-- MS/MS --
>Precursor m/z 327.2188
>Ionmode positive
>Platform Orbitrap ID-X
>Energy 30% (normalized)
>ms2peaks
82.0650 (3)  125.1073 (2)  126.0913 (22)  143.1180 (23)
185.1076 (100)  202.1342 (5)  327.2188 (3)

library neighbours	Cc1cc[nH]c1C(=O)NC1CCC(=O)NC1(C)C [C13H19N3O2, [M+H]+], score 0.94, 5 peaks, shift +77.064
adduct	[M+H]+
neutral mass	326.2107
candidate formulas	C11H28ClFN8 (+1.8 ppm), C19H26N4O (+2.6 ppm), C9H27FN10S (-3.0 ppm), C9H24F2N10O (+3.9 ppm), C11H30N6O3S (+4.6 ppm); 11 CHNOPSFCl formulas within 5 ppm
formula	C19H26N4O
smiles	CCC(NC(=O)CCC1CCNC1)c1ncc(-c2ccccc2)[nH]1
